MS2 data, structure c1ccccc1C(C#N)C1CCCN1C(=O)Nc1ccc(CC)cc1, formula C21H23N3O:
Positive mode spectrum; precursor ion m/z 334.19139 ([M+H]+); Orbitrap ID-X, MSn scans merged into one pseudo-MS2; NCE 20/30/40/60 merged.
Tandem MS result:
M/Z I(rel)
51.02292 5
66.04634 4
70.06490 100
77.03853 16
79.05421 12
93.05725 30
94.06501 26
95.04909 15
103.05418 6
105.06989 3
115.05410 3
116.04936 3
122.09631 79
128.06192 6
143.08545 6
170.09651 12
187.12298 8
213.10237 18
217.13347 8
334.19095 12
